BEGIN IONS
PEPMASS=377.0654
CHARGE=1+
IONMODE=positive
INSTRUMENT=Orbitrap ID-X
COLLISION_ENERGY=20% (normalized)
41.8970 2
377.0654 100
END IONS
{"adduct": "[M+H]+", "candidate_formulas": "C19H14F2O4S (+0.1 ppm), C21H12O7 (-0.5 ppm), C10H17FN2O10S (-1.8 ppm), C13H15F2N4O3PS (+2.8 ppm), C9H16Cl2F2N8S (+4.6 ppm); 91 CHNOPSFCl formulas within 5 ppm", "formula": "C21H12O7"}
